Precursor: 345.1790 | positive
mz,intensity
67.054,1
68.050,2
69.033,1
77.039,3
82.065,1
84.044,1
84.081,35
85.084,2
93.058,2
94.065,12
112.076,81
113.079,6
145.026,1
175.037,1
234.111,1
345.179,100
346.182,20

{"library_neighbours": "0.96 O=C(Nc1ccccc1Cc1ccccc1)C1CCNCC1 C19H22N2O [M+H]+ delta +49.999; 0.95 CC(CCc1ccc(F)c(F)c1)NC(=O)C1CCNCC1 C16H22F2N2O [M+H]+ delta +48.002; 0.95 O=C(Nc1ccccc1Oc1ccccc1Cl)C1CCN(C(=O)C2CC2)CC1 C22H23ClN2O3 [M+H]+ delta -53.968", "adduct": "[M+H]+", "neutral_mass": "344.1712", "formula": "C17H23F3N2O2", "diagnostic_ions": "84.081 = tetrahydropyridinium (piperidine type); 77.039 = phenyl", "smiles": "C1CC(C(=O)NCC(CC)Oc2cccc(C(F)(F)F)c2)CCN1", "instrument": "Bruker timsTOF Pro 2", "collision_energy": "20/40/60 eV combined", "ccs": "177.9"}
